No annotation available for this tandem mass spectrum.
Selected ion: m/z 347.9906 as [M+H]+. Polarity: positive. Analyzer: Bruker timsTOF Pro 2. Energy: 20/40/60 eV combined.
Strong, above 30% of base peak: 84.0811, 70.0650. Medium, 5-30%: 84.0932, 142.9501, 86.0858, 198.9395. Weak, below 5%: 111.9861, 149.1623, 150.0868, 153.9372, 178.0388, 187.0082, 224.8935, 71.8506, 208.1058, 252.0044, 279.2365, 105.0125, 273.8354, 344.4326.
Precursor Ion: C12H15BrNO4S+
Fragments: 198.9395 C7H4BrO2+, 84.0811 C5H10N+, 70.0650 C4H8N+
Formula: C12H14BrNO4S
Groups: carboxylic acid, sulfonamide, benzene ring, aryl bromide
Smiles: CCN(C1CC1)S(=O)(=O)c1ccc(C(=O)O)cc1Br
